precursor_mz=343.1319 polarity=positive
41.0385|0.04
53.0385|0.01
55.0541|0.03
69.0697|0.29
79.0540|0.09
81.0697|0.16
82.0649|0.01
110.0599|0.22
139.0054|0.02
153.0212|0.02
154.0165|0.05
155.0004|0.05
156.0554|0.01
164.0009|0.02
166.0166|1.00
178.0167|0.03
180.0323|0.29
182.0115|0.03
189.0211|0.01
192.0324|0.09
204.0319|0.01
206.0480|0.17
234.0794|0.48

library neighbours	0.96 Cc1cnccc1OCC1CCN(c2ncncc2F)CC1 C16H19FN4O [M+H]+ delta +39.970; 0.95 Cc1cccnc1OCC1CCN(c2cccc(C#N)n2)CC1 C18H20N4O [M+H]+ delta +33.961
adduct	[M+H]+
formula	C18H19ClN4O
smiles	Cc1cc(OCC2CCN(c3ncc(C#N)cc3Cl)CC2)ccn1
instrument	Orbitrap ID-X
collision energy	60% (normalized)
